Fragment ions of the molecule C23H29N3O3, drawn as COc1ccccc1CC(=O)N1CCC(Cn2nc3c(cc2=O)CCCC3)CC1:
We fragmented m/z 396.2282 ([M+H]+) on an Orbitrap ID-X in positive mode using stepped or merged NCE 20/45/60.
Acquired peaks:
396.2282 100 "C23H30N3O3+"
98.0960 84 "C6H12N+"
248.1758 30 "C14H22N3O+"
121.0644 23 "C8H9O+"
245.0810 8
203.0701 8
91.0538 7 "C7H7+"
151.0862 4 "C8H11N2O+"
93.0694 3 "C7H9+"
246.1489 3 "C15H20NO2+"
109.0644 3 "C7H9O+"
44.0240 2
